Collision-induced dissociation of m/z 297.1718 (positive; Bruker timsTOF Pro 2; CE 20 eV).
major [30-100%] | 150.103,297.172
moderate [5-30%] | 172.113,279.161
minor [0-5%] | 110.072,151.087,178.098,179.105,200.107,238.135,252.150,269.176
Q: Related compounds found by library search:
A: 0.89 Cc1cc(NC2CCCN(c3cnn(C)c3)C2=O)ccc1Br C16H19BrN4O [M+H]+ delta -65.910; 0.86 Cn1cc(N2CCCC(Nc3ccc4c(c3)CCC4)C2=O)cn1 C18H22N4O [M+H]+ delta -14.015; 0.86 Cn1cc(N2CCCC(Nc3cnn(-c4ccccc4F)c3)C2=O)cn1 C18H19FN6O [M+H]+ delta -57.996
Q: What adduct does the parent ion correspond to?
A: [M+H-CH3OH]+
Q: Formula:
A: C18H24N4O2
Q: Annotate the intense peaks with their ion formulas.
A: 279.161 C17H19N4+, 179.105 C9H13N3O+, 178.098 C9H12N3O+, 172.113 C12H14N+, 150.103 C8H12N3+
Q: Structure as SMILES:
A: COC(C)c1cccc(NC2CCCN(c3cnn(C)c3)C2=O)c1
Q: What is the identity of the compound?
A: 3-{[3-(1-methoxyethyl)phenyl]amino}-1-(1-methyl-1H-pyrazol-4-yl)piperidin-2-one
